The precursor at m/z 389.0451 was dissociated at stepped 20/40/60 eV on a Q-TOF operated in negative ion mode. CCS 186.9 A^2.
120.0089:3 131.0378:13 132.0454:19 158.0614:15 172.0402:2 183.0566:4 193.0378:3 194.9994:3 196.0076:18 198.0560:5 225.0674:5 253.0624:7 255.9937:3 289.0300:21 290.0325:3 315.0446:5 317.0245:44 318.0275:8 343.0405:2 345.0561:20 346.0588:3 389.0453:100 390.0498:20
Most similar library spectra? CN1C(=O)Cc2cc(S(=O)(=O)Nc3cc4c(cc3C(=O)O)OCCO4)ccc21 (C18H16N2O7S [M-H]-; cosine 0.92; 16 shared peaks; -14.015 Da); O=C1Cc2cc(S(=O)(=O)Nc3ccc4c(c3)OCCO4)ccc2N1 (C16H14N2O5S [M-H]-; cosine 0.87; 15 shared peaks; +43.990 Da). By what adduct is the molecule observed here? [M-H]-. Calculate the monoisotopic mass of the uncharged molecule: 390.0522. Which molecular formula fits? C17H14N2O7S. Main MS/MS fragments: 345.0561 C16H13N2O5S-; 317.0245 C14H9N2O5S-; 289.0300 C13H9N2O4S-. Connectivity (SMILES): c1c(NS(=O)(=O)c2ccc3c(c2)CC(=O)N3)c(C(=O)O)cc2c1OCCO2.
